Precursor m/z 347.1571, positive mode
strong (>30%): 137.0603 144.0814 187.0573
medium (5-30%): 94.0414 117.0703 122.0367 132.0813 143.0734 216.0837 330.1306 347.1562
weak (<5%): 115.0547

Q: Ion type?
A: [M+H]+
Q: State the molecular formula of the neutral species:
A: C19H20F2N2O2
Q: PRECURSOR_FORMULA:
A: C19H21F2N2O2+
Q: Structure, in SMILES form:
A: COc1cc(CNCCc2c[nH]c3ccccc23)ccc1OC(F)F
Q: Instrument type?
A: Bruker timsTOF Pro 2
Q: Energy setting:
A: 20/40/60 eV combined
Q: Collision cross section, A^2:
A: 178.1
